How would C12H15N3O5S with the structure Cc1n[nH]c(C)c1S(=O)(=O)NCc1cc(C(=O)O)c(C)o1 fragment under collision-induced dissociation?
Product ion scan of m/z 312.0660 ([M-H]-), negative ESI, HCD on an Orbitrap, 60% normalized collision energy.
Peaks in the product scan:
63.9617/0.055 77.9647/1.000 82.0291/0.106 93.0337/0.155 94.0529/0.169 95.0606/0.824 110.0477/0.071 158.0143/0.045 159.0222/0.059 174.0331/0.201 183.0109/0.097 184.0145/0.073
